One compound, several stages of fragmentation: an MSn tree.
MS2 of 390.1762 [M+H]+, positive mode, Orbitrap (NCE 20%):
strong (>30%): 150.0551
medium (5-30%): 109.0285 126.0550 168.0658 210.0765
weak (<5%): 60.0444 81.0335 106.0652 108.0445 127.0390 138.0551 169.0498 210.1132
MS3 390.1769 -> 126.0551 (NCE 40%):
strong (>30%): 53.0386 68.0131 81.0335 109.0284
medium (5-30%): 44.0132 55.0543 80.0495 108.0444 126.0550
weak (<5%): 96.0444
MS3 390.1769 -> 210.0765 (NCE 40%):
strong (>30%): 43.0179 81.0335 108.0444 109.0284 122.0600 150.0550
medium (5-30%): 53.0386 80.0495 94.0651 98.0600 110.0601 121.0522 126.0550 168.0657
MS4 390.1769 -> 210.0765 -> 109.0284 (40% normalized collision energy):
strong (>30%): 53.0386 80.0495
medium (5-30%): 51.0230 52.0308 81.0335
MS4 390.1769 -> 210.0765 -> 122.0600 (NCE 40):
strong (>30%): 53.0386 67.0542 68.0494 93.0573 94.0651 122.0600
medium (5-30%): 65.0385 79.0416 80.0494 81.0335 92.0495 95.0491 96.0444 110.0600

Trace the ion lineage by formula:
C17H28NO9+ -(C11H20O7)-> C6H8NO2+
C17H28NO9+ -(C7H16O5)-> C10H12NO4+ -(C4H7NO2)-> C6H5O2+
C17H28NO9+ -(C7H16O5)-> C10H12NO4+ -(C3H4O3)-> C7H8NO+
- Molecular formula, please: C17H27NO9
- Which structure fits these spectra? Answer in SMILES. CC(=O)NC1C(OC(C)C)OC(COC(C)=O)C(OC(C)=O)C1OC(C)=O
